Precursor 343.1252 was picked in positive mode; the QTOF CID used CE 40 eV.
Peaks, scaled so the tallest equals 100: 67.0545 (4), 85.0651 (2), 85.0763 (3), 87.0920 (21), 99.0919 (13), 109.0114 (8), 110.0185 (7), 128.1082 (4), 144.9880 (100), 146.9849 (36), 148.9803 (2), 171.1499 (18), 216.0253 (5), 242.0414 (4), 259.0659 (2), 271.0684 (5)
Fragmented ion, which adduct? [M+H]+. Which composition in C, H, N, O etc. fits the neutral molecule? C16H23ClN2O2S. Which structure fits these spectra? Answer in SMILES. CC(C(=O)N1CCN(C2CCOCC2)CC1)c1ccc(Cl)s1.
